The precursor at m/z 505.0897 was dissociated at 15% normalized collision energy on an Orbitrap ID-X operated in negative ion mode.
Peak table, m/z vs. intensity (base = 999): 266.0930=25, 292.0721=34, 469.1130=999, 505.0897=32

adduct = [M+Cl]-
formula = C23H17F3N4O4
groups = amide; benzene ring; pyridine; pyrimidine; trifluoromethyl
smiles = c1cnc2c(=O)n(Cc3ccccc3)c(=O)n(CC(=O)Nc3ccc(OC(F)(F)F)cc3)c2c1
